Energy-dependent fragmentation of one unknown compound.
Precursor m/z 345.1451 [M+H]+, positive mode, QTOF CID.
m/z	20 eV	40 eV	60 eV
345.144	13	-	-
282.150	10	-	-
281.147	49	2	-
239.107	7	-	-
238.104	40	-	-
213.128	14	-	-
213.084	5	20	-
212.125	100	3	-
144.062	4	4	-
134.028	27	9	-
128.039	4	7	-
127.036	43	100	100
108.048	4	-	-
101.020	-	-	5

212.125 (C12H16F2N+) rules the low-energy spectrum, and 127.036 (C7H5F2+) rules the high-energy one.
1. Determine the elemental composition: C16H22F2N2O2S
2. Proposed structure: CS(=O)CCNC(=O)N(Cc1cc(F)ccc1F)C1CCCC1
